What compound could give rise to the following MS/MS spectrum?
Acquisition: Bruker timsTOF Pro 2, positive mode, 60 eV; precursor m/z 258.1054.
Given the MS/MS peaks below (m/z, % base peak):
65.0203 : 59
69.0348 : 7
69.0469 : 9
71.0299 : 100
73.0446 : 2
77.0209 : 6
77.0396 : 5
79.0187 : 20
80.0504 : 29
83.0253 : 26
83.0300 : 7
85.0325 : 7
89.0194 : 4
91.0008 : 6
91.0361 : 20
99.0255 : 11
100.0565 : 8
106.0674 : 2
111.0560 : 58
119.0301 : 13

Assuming [M+H]+, subtracting the adduct gives 258.1054 - 1.0073 = 257.0981 Da for the neutral.
Of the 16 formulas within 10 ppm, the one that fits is C11H13F2N3O2 (+2.1 ppm, RDBE 6).
Given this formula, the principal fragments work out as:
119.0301 C5H5F2O+, loss of C6H9N3O
100.0565 C5H7FN+, loss of C6H7FN2O2
91.0361 C4H5F2+, loss of C7H9N3O2
71.0299 C4H4F+, loss of C7H10FN3O2
65.0203 C2H3F2+, loss of C9H11N3O2
Substructure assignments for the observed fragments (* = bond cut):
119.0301 *C(=O)C1C(C)C1(F)F
91.0361 *C1C(C)C1(F)F
ID: Cc1noc(C2CN(C(=O)C3C(C)C3(F)F)C2)n1  FORMULA: C11H13F2N3O2
